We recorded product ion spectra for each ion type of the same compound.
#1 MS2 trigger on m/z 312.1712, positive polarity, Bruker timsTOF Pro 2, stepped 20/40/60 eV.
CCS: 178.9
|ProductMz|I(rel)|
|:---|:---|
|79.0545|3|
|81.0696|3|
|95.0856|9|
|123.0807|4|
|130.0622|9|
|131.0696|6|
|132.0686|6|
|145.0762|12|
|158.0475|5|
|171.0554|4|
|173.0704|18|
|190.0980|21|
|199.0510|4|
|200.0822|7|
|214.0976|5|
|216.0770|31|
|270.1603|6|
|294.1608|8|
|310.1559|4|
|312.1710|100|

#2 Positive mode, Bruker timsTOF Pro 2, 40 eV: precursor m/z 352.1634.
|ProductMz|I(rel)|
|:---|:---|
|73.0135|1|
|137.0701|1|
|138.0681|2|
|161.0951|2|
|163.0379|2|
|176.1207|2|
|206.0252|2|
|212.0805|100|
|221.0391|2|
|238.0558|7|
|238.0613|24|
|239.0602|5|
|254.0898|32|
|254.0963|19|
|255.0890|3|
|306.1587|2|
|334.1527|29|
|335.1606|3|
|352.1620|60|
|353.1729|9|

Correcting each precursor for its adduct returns 329.1745 from 312.1712 as [M+H-H2O]+, 329.1742 from 352.1634 as [M+Na]+.
Chemical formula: C18H23N3O3. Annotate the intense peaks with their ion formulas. from the [M+Na]+ precursor, 334.1527 C18H21N3NaO2+, 254.0898 C12H13N3NaO2+, 238.0613 C13H8N3O2+, 212.0805 C10H11N3NaO+. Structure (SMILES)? N(C(=O)CC1(O)CCCCC1)c1cccc(-n2c(C)c[nH]c2=O)c1.
